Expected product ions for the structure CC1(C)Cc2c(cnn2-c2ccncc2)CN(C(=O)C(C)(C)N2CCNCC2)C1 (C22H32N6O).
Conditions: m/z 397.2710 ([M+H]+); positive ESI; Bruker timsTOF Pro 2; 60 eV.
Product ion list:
No.,m/z (Th),Height,label
1,70.0649,3,C4H8N+
2,84.0809,17,C5H10N+
3,85.0762,4,C4H9N2+
4,98.0966,6,C6H12N+
5,127.1234,100,C7H15N2+
Collision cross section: 200.1
